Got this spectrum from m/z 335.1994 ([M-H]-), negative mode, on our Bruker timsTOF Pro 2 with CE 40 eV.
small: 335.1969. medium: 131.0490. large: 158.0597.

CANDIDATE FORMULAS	C16H33O5P (+0.3 ppm), C19H24N6 (+1.3 ppm), C12H29N6O3P (+8.3 ppm); 26 CHNOPSFCl formulas within 10 ppm
FORMULA	C19H24N6
PRECURSOR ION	C19H23N6-
SMILES	c1(NCc2cn(C)nc2C2CCCCC2)cccc(-c2nnc[nH]2)c1
